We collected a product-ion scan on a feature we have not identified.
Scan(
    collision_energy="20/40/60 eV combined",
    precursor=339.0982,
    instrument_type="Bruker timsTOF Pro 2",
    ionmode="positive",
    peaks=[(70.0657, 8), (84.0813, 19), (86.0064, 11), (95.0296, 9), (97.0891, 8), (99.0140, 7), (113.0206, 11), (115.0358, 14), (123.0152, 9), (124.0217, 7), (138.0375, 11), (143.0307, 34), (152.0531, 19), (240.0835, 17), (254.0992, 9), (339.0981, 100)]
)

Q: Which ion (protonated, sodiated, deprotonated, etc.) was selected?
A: [M+H]+
Q: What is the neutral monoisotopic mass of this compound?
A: 338.0901
Q: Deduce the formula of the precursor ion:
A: C16H17F2N2O2S+
Q: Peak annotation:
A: 240.0835 C12H12F2NO2+; 152.0531 C8H10NS+; 143.0307 C7H5F2O+; 138.0375 C7H8NS+; 115.0358 C6H5F2+; 113.0206 C6H3F2+; 86.0064 C3H4NS+; 84.0813 C5H10N+
Q: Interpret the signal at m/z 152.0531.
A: C8H10NS+
Q: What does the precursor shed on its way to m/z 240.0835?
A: C4H5NS
Q: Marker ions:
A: 84.0813 = tetrahydropyridinium (piperidine type)
Q: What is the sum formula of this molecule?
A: C16H16F2N2O2S
Q: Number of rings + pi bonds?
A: 9
Q: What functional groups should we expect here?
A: amide; benzene ring; piperidine; thiazole; aryl fluoride
Q: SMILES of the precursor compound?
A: O=C(COc1ccc(F)cc1F)N1CCCCC1c1nccs1
Q: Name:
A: 2-(2,4-difluorophenoxy)-1-[2-(1,3-thiazol-2-yl)piperidin-1-yl]ethan-1-one
